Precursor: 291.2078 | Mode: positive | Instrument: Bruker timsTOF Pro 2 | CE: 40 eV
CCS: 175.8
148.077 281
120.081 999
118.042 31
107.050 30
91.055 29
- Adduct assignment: [M+H]+
- Formulas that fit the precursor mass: C15H31O3P (-1.9 ppm), C16H31ClO2 (-2.5 ppm), C17H26N2O2 (+3.8 ppm), C12H24F2N6 (-8.7 ppm); 9 CHNOPSFCl formulas within 10 ppm
- Candidate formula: C17H26N2O2
- Any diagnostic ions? 91.055 = benzyl/tropylium
- Structure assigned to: N-methyl-4-{[(oxan-4-yl)(propan-2-yl)amino]methyl}benzamide
- Output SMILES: C(c1ccc(C(=O)NC)cc1)N(C(C)C)C1CCOCC1
